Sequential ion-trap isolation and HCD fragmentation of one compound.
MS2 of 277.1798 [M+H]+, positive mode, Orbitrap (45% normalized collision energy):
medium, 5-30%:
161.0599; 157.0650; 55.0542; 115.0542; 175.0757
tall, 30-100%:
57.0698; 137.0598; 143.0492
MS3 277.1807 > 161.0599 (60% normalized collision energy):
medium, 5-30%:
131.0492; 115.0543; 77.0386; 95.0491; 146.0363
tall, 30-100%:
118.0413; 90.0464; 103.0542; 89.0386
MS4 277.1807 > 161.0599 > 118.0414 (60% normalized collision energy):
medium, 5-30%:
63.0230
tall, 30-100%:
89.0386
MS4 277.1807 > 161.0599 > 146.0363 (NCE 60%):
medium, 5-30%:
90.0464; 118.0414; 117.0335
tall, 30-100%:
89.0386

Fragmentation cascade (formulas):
C17H25O3+ -(C7H16O)-> C10H9O2+ -(C2H3O)-> C8H6O+
C17H25O3+ -(C7H16O)-> C10H9O2+ -(CH3)-> C9H6O2+
Question: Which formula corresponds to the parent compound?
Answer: C17H24O3
Question: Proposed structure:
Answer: CCCCCCCC(=O)C=Cc1ccc(O)c(OC)c1
